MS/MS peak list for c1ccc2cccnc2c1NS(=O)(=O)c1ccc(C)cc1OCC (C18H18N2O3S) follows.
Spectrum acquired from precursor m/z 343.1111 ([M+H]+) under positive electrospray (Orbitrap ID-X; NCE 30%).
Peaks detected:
Big peaks: m/z 144.068 [C9H8N2+]
Mid-size peaks: m/z 199.042 [C9H11O3S+] / 143.060 [C9H7N2+] / 153.091 / 207.022 [C9H7N2O2S+] / 107.049 [C7H7O+] / 151.075
Small peaks: m/z 135.080 [C9H11O+]
